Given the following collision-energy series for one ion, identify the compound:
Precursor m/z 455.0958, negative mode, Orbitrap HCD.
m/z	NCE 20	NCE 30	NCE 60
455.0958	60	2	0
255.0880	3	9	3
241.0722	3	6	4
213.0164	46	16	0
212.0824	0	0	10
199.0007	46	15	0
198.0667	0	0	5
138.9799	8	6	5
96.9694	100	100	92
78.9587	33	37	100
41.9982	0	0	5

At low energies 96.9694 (H2O4P-) dominates the spectrum; 78.9587 (O3P-) does so at high energies.
{"adduct": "[M-H]-", "formula": "C17H21N4O9P", "class": "Nucleosides, nucleotides, and analogues > Flavin nucleotides", "np_class": "Alkaloids; Pseudoalkaloids; pteridine alkaloids", "name": "flavin mononucleotide", "smiles": "Cc1cc2nc3c(=O)[nH]c(=O)nc-3n(CC(O)C(O)C(O)COP(=O)(O)O)c2cc1C"}
